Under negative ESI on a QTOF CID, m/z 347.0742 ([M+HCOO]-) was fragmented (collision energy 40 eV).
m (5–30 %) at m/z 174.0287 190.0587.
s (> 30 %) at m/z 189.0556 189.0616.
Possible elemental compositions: C11H18Cl2F2N2O (-1.4 ppm), C14H13F3O4 (-2.0 ppm), C9H19FN2O4S2 (-3.4 ppm), C9H11FN6O5 (-5.0 ppm), C11H14F4O5 (-5.8 ppm); 61 CHNOPSFCl formulas within 10 ppm
Q: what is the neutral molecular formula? C14H13F3O4
Q: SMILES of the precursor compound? o1c(=O)cc(CC)c2ccc(OCC(O)C(F)(F)F)cc12
